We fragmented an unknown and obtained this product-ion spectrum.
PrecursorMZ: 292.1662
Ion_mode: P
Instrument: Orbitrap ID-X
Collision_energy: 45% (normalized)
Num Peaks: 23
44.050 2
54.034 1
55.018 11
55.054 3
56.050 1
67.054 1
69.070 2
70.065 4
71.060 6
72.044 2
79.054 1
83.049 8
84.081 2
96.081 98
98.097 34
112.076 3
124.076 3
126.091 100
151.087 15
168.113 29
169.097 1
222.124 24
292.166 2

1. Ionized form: [M+H]+
2. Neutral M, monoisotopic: 291.1583
3. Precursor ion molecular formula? C15H22N3O3+
4. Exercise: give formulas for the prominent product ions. 126.091 C7H12NO+; 98.097 C6H12N+; 96.081 C6H10N+
5. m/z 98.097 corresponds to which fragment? C6H12N+
6. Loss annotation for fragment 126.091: C8H10N2O2
7. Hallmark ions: 70.065 = pyrrolinium (proline/pyrrolidine immonium)
8. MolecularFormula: C15H21N3O3
9. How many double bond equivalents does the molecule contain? 7
10. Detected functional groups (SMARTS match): tertiary amine, morpholine, pyrrolidine
11. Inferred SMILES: C1CC2COC(c3noc(C4CC45CCOC5)n3)CN2C1
